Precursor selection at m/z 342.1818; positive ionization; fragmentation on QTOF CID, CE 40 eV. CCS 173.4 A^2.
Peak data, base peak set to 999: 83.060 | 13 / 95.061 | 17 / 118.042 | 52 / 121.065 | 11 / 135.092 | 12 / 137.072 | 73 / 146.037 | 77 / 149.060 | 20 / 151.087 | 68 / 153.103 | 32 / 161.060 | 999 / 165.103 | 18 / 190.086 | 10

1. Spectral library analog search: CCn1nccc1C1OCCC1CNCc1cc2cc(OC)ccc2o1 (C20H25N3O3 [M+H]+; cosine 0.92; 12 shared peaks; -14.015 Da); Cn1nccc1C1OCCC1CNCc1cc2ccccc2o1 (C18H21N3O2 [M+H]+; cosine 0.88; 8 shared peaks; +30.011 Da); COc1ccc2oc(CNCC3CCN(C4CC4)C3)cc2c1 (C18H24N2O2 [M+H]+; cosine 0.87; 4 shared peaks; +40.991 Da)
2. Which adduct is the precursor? [M+H]+
3. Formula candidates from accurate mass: C16H24FN3O4 (-1.6 ppm), C19H23N3O3 (+1.7 ppm), C9H24FN9O2S (-3.7 ppm), C16H24F5NO (-9.6 ppm); 40 CHNOPSFCl formulas within 10 ppm
4. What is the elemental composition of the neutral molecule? C19H23N3O3
5. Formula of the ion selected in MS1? C19H24N3O3+
6. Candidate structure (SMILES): COc1ccc2oc(CNCC3CCOC3c3ccnn3C)cc2c1
